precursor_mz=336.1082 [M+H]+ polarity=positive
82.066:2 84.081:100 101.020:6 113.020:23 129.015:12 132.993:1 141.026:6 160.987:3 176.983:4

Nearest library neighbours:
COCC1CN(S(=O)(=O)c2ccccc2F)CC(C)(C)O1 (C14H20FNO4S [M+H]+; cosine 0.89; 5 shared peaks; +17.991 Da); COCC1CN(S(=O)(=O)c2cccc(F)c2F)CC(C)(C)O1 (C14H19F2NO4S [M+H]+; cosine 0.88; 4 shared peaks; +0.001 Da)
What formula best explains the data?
C14H19F2NO4S
Any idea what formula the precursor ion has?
C14H20F2NO4S+
What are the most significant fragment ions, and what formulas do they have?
176.983 C6H3F2O2S+, 113.020 C6H3F2+, 84.081 C5H10N+
Structural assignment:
COCC1CN(S(=O)(=O)c2c(F)cccc2F)CC(C)(C)O1
Compound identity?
4-(2,6-difluorobenzenesulfonyl)-6-(methoxymethyl)-2,2-dimethylmorpholine
MS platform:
Bruker timsTOF Pro 2
CE:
60 eV
CCS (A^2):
167.3
